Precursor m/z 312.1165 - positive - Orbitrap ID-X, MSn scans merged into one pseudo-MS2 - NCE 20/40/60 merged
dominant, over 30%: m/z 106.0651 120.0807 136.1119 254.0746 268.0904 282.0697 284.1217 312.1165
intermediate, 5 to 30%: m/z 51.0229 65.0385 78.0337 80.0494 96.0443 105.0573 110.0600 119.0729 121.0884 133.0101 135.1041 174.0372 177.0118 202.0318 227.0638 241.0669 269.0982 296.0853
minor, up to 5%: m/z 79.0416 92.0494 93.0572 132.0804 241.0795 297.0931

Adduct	[M+H]+
Candidate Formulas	C17H17N3OS (0.0 ppm), C9H19ClFN7S (-1.0 ppm), C9H21N5O3S2 (+2.1 ppm), C14H18FN3O2S (-3.7 ppm); 18 CHNOPSFCl formulas within 5 ppm
Formula	C17H17N3OS
Precursor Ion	C17H18N3OS+
Smiles	CC(C)(C)c1cc(C(=O)Nc2nc3ccccc3s2)ccn1
